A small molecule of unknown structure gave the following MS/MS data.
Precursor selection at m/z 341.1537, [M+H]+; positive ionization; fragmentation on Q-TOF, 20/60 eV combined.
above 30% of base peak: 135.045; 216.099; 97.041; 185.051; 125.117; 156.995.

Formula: C16H24N2O4S
Smiles: C1CCS(=O)(=O)CC1NC(=O)NC(C)(C)c1ccccc1OC
